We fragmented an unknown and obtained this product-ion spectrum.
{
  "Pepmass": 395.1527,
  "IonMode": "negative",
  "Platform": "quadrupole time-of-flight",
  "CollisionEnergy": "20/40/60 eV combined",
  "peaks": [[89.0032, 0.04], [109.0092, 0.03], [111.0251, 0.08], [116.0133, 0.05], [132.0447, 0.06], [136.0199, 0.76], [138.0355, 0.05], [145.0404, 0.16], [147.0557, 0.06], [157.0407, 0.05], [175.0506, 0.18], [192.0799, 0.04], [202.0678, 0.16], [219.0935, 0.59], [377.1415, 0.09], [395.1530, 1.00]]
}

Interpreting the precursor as [M-H]- gives M = 395.1527 + 1.0073, i.e. 396.1600 Da.
Mass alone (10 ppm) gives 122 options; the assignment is C21H21FN4O3, error +0.5 ppm, RDBE 13.
Observed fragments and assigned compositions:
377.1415 C21H18FN4O2-, loss of water (H2O)
219.0935 C12H12FN2O-, loss of C9H8N2O2
202.0678 C12H9FNO-, loss of C9H11N3O2
175.0506 C9H7N2O2-, loss of C12H13FN2O
147.0557 C8H7N2O-, loss of C13H13FN2O2
145.0404 C8H5N2O-, loss of C13H15FN2O2
136.0199 C7H3FNO-, loss of C14H17N3O2
132.0447 C8H6NO-, loss of C13H14FN3O2
116.0133 C7H2NO-, loss of C14H18FN3O2
Putative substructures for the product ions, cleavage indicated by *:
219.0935 *N1CCC(c2noc3cc(F)ccc23)CC1
202.0678 *CCC(CC*)c1noc2cc(F)ccc12
175.0506 *C(=O)CNc1ccccc1C(N)=O
147.0557 *CNc1ccccc1C(N)=O
Structure: NC(=O)c1ccccc1NCC(=O)N1CCC(c2noc3cc(F)ccc23)CC1 (C21H21FN4O3).
